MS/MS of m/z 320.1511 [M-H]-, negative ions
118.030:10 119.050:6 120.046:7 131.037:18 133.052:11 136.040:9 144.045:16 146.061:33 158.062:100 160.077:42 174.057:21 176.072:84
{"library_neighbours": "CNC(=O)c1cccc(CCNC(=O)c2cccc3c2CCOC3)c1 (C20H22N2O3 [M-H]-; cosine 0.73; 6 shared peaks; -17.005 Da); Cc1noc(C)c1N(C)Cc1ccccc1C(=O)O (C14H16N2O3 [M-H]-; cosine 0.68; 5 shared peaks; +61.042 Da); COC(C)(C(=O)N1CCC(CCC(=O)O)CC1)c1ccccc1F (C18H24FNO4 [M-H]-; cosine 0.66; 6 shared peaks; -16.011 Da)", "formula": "C17H23NO5", "rdbe": "7", "smiles": "CC(C)(CC(=O)O)CC(=O)NCc1ccc2c(c1)OCCCO2", "name": "4-{[(3,4-dihydro-2H-1,5-benzodioxepin-7-yl)methyl]carbamoyl}-3,3-dimethylbutanoic acid", "instrument": "Bruker timsTOF Pro 2", "collision_energy": "60 eV", "ccs": "175.4"}
